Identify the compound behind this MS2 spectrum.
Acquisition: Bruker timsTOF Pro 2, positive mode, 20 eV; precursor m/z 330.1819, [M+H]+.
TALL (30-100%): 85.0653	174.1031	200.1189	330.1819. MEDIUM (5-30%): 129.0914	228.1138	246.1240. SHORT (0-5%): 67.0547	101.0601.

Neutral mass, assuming [M+H]+: 330.1819 - 1.0073 = 329.1746 Da.
Within 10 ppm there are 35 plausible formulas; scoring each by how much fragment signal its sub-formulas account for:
C18H23N3O3 +2.1 ppm, 100%
C16H28NO4P -3.0 ppm, 100%
C17H28ClNO3 -3.5 ppm, 100%
Tie-break: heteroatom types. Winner C18H23N3O3 (+2.1 ppm, RDBE 9); runner-up C16H28NO4P needs more element kinds.
Breaking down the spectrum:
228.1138 C13H14N3O+, loss of C5H10O2
200.1189 C12H14N3+, loss of C6H10O3
174.1031 C10H12N3+, loss of C8H12O3
129.0914 C7H13O2+, loss of C11H11N3O
85.0653 C5H9O+, loss of C13H15N3O2
Best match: c1cccc(-c2cc(NC(=O)C(C)OCC3CCCO3)[nH]n2)c1C [C18H23N3O3]
